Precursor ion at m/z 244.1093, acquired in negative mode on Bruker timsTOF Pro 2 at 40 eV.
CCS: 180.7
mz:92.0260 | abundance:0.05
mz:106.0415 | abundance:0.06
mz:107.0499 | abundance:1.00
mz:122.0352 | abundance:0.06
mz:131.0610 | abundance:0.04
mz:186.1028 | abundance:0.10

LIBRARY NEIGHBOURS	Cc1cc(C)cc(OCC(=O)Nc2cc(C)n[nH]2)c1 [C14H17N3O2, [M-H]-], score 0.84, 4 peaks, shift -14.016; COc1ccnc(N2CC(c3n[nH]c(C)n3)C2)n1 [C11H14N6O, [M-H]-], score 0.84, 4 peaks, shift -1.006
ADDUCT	[M-H]-
FORMULA	C13H15N3O2
SMILES	Cc1cccc(OCC(=O)Nc2cc(C)n[nH]2)c1
